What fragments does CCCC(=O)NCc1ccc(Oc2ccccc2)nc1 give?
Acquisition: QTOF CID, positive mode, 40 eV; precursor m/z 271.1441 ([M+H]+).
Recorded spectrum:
80.051 (14), 108.045 (46), 108.069 (18), 156.082 (28), 184.077 (100), 199.088 (21), 201.103 (13), 271.145 (12)
Collision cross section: 168.9
